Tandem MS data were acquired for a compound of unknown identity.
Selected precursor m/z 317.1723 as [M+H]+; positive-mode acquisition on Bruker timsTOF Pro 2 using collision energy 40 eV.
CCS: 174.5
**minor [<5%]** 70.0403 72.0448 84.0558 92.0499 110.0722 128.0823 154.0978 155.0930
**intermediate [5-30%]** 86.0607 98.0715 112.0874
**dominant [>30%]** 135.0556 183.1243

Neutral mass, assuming [M+H]+: 317.1723 - 1.0073 = 316.1650 Da.
Mass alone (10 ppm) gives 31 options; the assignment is C15H20N6O2, error +0.8 ppm, RDBE 9.
Product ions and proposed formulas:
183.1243 C8H15N4O+, loss of C7H6N2O
135.0556 C7H7N2O+, loss of C8H14N4O
128.0823 C5H10N3O+, loss of C10H11N3O
112.0874 C5H10N3+, loss of C10H11N3O2
98.0715 C4H8N3+, loss of C11H13N3O2
86.0607 C4H8NO+, loss of C11H13N5O
72.0448 C3H6NO+, loss of C12H15N5O
These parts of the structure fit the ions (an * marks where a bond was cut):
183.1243 *N1CCOC(c2nncn2CC)C1
135.0556 *C(=O)Nc1cncc(C)c1
128.0823 *OC(*)c1nncn1CC
112.0874 *C(*)c1nncn1CC
Identification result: 2-(4-ethyl-4H-1,2,4-triazol-3-yl)-N-(5-methylpyridin-3-yl)morpholine-4-carboxamide (C15H20N6O2) with SMILES CCn1cnnc1C1CN(C(=O)Nc2cncc(C)c2)CCO1.
